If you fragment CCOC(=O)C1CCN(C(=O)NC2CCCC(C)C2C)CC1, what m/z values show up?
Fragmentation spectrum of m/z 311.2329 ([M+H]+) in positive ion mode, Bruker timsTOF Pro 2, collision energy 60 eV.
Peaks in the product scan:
+++ 30-100%: 84.081	94.066	112.076
++ 5-30%: 77.039	82.066	130.087	158.118
+ 0-5%: 84.045	93.058	128.071
